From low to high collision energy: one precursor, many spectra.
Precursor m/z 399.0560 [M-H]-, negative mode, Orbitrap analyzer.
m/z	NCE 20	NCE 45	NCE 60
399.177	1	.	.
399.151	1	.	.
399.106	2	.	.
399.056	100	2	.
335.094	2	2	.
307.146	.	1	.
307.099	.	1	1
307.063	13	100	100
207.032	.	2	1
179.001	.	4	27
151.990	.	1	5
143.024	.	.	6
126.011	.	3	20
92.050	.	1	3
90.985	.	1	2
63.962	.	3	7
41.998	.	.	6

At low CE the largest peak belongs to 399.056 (C20H16ClN2O3S-); by high CE, 307.063 (C18H12ClN2O-) is largest.
- What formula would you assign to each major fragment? 307.063 C18H12ClN2O-; 179.001 C8H4ClN2O-; 126.011 C6H5ClN-
- Formula: C20H17ClN2O3S
- Translate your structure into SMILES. O=C(Nc1ccc(Cl)c(N2CCCS2(=O)=O)c1)c1cccc2ccccc12
